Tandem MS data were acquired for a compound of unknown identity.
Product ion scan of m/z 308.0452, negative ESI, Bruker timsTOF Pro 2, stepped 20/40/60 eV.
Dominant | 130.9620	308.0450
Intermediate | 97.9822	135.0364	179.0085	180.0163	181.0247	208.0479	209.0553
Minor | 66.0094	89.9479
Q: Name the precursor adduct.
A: [M-H]-
Q: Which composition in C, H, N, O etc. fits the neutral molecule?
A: C12H12FN5S2
Q: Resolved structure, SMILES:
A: CCn1c(CSc2nnc(N)s2)nc2cc(F)ccc21
